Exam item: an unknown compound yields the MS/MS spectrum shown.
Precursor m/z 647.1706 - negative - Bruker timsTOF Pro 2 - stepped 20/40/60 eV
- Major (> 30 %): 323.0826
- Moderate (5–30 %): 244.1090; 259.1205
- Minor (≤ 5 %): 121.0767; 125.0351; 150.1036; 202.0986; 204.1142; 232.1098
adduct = [2M-H]-
formula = C13H16N4O4S
groups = amide; sulfonamide; piperidine; furan; pyrazole
smiles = NS(=O)(=O)c1cc(C(=O)N2CCCC(c3ccn[nH]3)C2)co1
